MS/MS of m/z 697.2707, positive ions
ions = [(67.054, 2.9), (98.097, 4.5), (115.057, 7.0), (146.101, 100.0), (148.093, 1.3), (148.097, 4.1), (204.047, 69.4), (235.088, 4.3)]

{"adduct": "[2M+H]+", "formula": "C18H21FN2O2S", "groups": "amide, thioether, benzene ring, pyridine, aryl fluoride", "smiles": "CSC1CCCC1N(C)C(=O)c1c[nH]c2c(C)cc(F)cc2c1=O", "instrument": "Bruker timsTOF Pro 2", "collision_energy": "60 eV", "ccs": "257.3"}
